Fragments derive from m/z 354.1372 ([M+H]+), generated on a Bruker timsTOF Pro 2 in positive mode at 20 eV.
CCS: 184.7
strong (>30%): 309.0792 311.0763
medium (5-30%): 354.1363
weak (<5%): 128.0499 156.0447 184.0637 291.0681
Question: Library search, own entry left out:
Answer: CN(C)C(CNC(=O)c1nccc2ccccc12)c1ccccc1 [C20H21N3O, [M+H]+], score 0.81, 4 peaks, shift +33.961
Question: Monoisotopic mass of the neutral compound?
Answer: 353.1295
Question: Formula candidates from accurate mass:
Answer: C20H20ClN3O (+1.2 ppm), C14H24FNO6S (-2.6 ppm), C10H17F6N5O2 (+3.6 ppm), C15H20ClF4N3 (+4.9 ppm); 68 CHNOPSFCl formulas within 10 ppm
Question: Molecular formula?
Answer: C20H20ClN3O
Question: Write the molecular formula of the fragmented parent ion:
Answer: C20H21ClN3O+
Question: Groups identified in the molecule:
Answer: amide; tertiary amine; benzene ring; pyridine; aryl chloride
Question: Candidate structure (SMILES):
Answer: CN(C)C(CNC(=O)c1nccc2ccccc12)c1ccccc1Cl
